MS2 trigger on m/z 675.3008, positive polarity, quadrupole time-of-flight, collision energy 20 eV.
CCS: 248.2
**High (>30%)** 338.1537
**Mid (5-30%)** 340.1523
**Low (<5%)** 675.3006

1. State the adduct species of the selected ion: [2M+H]+
2. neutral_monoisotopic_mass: 337.1460
3. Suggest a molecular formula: C16H23N3O3S
4. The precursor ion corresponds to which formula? C32H47N6O6S2+
